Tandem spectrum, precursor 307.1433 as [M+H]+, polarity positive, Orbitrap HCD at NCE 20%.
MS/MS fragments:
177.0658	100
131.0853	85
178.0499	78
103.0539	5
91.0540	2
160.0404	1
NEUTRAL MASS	306.1368
CANDIDATE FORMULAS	C14H19ClN6 (+0.2 ppm), C19H18N2O2 (-2.6 ppm), C12H23FN4S2 (+3.9 ppm); 16 CHNOPSFCl formulas within 5 ppm
FORMULA	C19H18N2O2
SMILES	Cc1nc2c(C(=O)NC3(c4ccccc4)CCC3)cccc2o1
